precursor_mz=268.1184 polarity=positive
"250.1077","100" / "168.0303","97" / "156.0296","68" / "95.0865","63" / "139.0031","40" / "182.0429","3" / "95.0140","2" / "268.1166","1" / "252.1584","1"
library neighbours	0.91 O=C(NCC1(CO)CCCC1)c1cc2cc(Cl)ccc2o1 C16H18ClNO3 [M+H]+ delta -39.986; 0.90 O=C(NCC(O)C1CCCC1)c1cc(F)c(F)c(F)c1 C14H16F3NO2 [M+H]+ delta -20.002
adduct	[M+H]+
formula	C13H17NO5
smiles	C1CCCC(CNC(=O)c2ccc(C(=O)O)o2)C1O
instrument	Bruker timsTOF Pro 2
collision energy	20 eV
ccs	235.6
